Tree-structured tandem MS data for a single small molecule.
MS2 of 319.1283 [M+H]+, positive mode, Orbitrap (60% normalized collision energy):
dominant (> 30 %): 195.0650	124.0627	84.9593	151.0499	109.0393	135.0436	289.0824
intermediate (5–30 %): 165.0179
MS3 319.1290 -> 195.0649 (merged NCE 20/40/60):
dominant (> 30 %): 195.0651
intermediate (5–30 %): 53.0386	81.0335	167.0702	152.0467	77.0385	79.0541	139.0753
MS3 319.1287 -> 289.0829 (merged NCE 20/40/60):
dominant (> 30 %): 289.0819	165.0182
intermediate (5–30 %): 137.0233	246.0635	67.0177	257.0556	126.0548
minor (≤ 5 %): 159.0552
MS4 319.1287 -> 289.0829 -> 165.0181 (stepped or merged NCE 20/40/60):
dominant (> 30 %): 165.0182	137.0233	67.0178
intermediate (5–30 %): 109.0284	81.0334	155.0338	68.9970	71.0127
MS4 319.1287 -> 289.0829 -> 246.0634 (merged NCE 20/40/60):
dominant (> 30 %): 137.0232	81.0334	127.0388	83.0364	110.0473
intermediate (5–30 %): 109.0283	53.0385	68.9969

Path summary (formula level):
C16H19N2O5+ -(C6H8N2O)-> C10H11O4+
C16H19N2O5+ -(C2H6)-> C14H13N2O5+ -(C2H3O)-> C12H10N2O4+
What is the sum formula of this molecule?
C16H18N2O5
Compound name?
3,4,5-trimethoxy-N-(6-methoxypyridin-3-yl)benzamide
Tentative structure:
COc1ccc(NC(=O)c2cc(OC)c(OC)c(OC)c2)cn1
